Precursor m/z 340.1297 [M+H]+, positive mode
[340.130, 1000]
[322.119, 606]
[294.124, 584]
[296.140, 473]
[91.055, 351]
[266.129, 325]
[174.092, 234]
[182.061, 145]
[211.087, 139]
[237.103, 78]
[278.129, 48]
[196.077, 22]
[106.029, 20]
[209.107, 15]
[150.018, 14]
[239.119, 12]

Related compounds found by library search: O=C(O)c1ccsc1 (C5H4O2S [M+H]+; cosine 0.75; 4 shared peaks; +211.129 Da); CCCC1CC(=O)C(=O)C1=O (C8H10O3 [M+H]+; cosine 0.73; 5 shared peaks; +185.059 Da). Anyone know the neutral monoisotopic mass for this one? 339.1219. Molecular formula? C18H17N3O4. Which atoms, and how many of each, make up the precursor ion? C18H18N3O4+. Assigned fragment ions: 322.119 C18H16N3O3+; 296.140 C17H18N3O2+; 294.124 C17H16N3O2+. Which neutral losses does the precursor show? H2O (water) to 322.119, CO2 (carbon dioxide) to 296.140, CH2O2 (formic acid (or H2O + CO)) to 294.124. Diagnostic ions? 91.055 = benzyl/tropylium. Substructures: carboxylic acid, amide, lactam, benzene ring, pyridine. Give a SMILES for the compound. O=C(NC1CCN(Cc2ccccc2)C1=O)c1ccc(C(=O)O)nc1. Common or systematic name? 5-[(1-benzyl-2-oxopyrrolidin-3-yl)carbamoyl]pyridine-2-carboxylic acid. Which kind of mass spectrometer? Bruker timsTOF Pro 2. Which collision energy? 20 eV. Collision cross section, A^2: 190.1.
